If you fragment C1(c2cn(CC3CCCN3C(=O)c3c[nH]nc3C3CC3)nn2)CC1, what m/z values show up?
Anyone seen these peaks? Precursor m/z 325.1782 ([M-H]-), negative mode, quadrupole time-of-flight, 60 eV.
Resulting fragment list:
<mz_array>66.034 107.060 108.056 119.027 133.030 150.068</mz_array>
<intensity_array>5 16 100 20 10 5</intensity_array>
<ann>"C4H4N-" "C6H7N2-" "C5H6N3-" "" "" "C7H8N3O-"</ann>
